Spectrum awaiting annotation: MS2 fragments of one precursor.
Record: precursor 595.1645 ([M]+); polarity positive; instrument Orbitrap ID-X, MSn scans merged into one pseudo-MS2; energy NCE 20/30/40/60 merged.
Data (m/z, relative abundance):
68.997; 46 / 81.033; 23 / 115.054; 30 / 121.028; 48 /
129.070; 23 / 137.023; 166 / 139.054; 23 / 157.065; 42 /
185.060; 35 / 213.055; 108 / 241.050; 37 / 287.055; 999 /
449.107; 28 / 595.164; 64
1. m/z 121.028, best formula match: C7H5O2+
2. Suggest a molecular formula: C27H31O15+
3. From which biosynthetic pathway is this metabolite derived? Shikimates and Phenylpropanoids / Flavonoids
4. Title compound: Cyanidin 3-O-rutinoside
5. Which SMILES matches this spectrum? CC1OC(OCC2OC(Oc3cc4c(O)cc(O)cc4[o+]c3-c3ccc(O)c(O)c3)C(O)C(O)C2O)C(O)C(O)C1O
6. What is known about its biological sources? Prunus avium, Rubus idaeus, among others
